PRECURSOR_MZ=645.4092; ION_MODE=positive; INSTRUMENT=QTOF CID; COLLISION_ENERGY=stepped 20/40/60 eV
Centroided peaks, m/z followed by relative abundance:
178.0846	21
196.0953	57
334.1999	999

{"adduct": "[2M+Na]+", "neutral_mass": "311.2097", "formula": "C17H29NO4", "fragments": "334.1999 C17H29NNaO4+; 196.0953 C8H15NNaO3+", "smiles": "O=C(O)CCN(C(=O)CC1CCCCCC1)C1CCOCC1", "name": "3-[2-cycloheptyl-N-(oxan-4-yl)acetamido]propanoic acid"}
